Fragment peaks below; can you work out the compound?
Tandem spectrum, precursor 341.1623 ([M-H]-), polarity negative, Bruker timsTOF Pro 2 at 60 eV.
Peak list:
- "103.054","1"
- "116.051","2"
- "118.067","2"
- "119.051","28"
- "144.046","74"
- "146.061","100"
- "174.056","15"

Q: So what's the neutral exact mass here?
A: 342.1692
Q: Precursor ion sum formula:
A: C18H21N4O3-
Q: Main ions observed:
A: 174.056 C10H8NO2-; 146.061 C9H8NO-; 144.046 C9H6NO-; 119.051 C8H7O-
Q: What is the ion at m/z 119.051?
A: C8H7O-
Q: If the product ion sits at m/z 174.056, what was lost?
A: C8H13N3O
Q: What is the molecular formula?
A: C18H22N4O3
Q: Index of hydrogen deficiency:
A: 10
Q: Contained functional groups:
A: amide; lactam; benzene ring; pyrazole
Q: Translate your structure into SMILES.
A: CC(NC(=O)Cc1ccn(C(C)C)n1)c1ccc2c(c1)NC(=O)CO2
Q: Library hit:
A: N-[1-(3-oxo-3,4-dihydro-2H-1,4-benzoxazin-6-yl)ethyl]-2-[1-(propan-2-yl)-1H-pyrazol-3-yl]acetamide
